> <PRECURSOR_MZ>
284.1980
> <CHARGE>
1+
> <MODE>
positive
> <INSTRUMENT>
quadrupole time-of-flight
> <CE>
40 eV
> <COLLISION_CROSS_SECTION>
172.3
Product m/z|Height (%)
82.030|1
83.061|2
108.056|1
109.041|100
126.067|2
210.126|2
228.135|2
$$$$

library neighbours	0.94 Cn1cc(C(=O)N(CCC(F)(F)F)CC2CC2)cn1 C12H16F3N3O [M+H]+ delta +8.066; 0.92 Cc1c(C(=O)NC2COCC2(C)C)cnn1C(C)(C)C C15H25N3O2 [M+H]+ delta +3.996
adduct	[M+H]+
formula	C14H25N3O3
fragments	109.041 C5H5N2O+
smiles	CCC(CO)(CO)NC(=O)c1cnn(C(C)(C)C)c1C
name	1-tert-butyl-N-(2-ethyl-1,3-dihydroxypropan-2-yl)-5-methyl-1H-pyrazole-4-carboxamide
